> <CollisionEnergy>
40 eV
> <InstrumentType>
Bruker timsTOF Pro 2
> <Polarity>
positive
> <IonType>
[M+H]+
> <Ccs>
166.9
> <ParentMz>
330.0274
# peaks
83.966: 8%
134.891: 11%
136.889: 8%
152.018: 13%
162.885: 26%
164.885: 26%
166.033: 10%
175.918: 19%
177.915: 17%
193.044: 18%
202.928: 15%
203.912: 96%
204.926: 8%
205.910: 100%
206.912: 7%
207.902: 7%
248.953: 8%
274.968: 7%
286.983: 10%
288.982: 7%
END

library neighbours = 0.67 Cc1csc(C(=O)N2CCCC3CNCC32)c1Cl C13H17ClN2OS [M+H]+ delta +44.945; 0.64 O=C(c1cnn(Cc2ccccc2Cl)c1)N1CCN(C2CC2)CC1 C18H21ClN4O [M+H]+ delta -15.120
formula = C12H16BrN3OS
groups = amide; tertiary amine; piperazine; thiazole; aryl bromide
smiles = Cc1nc(C(=O)N2CCN(C3CC3)CC2)c(Br)s1
